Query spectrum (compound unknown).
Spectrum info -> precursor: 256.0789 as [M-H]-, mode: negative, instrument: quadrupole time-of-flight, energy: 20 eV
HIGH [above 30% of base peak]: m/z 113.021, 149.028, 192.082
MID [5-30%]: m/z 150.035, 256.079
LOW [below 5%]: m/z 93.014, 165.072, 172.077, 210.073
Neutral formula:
C12H13F2NO3
Structural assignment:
CCCN(CC(=O)O)C(=O)c1cccc(F)c1F
